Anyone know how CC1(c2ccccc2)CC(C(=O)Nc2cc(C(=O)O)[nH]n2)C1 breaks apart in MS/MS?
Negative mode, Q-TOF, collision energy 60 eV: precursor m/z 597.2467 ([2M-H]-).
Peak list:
strong (>30%): 188.1084 213.1038
medium (5-30%): 65.0154 254.1308
weak (<5%): 82.0418 95.0258 212.1075
CCS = 254.8
